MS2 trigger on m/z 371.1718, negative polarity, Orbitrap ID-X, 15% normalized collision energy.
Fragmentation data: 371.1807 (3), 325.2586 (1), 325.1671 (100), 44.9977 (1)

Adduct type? [M+HCOO]-. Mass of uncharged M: 326.1743. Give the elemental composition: C18H22N4O2. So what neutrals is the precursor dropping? CH2O2 (formic acid from the adduct) to 325.1671. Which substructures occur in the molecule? amide; lactam; benzene ring; pyrazole. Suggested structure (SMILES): c1ccccc1C1NC(=O)CCC1NC(=O)c1ccnn1C(C)C. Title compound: rac-N-[(2R,3S)-6-oxo-2-phenylpiperidin-3-yl]-1-(propan-2-yl)-1H-pyrazole-5-carboxamide.
